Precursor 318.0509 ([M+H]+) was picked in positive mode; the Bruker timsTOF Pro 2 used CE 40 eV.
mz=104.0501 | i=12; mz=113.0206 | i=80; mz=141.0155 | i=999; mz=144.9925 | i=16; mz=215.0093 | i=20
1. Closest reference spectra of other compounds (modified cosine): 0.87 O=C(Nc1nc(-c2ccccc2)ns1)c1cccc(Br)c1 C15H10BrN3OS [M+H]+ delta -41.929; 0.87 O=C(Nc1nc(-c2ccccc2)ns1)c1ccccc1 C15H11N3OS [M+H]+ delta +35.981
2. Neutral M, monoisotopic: 317.0434
3. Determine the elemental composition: C15H9F2N3OS
4. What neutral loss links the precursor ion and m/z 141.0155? C8H7N3S
5. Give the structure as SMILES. c1c(F)ccc(C(=O)Nc2nc(-c3ccccc3)ns2)c1F
